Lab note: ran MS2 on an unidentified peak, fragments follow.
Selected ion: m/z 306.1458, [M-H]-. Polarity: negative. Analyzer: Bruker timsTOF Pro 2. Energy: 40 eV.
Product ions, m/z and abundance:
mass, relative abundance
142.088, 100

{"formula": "C15H21N3O4", "smiles": "O=C(O)CC1CCCN(C(=O)NCc2cc(C3CC3)no2)C1", "name": "2-(1-{[(3-cyclopropyl-1,2-oxazol-5-yl)methyl]carbamoyl}piperidin-3-yl)acetic acid"}
